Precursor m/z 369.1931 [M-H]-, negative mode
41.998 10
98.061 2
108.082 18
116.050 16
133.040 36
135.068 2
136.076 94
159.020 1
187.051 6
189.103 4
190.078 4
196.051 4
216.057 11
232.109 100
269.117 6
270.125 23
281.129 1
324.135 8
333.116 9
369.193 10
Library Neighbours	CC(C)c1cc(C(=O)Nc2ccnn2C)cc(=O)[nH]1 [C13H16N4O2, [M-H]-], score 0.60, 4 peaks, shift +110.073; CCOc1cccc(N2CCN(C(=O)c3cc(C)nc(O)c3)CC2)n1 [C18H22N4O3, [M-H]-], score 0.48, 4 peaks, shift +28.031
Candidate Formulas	C20H26N4O3 (-0.3 ppm), C15H35ClN4S2 (+3.3 ppm), C17H27FN4O4 (-3.4 ppm); 27 CHNOPSFCl formulas within 5 ppm
Formula	C20H26N4O3
Fragments	324.135 C18H18N3O3-, 270.125 C15H16N3O2-, 232.109 C12H14N3O2-, 136.076 C8H10NO-, 133.040 C7H5N2O-, 116.050 C8H6N-, 108.082 C7H10N-, 41.998 CNO-
Smiles	CC(C)c1cc(C(=O)Nc2ccc(NC(=O)CCN(C)C)cc2)cc(=O)[nH]1
Instrument	Orbitrap ID-X
Collision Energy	NCE 45
